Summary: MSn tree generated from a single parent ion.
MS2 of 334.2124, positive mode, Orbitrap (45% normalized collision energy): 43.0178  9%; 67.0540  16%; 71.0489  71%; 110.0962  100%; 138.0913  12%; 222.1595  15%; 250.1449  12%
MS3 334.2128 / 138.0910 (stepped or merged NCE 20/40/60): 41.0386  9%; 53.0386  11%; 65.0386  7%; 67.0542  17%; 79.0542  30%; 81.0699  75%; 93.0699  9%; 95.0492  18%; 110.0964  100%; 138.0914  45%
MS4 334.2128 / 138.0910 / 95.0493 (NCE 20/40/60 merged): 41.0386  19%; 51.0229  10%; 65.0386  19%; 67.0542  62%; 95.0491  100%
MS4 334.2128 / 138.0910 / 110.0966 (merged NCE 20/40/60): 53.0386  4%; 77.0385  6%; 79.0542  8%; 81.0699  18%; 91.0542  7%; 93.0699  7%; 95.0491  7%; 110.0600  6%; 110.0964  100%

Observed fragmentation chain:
C18H28N3O3+, minus C10H16N2O2 gives C8H12NO+, minus C2H5N gives C6H7O+
C18H28N3O3+, minus C10H16N2O2 gives C8H12NO+, minus CO gives C7H12N+
Which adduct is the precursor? [M+H]+. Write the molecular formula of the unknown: C18H27N3O3. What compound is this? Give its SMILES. CC(C)c1noc(C23CCCC2CN(CC2(CC(=O)O)CC2)C3)n1.
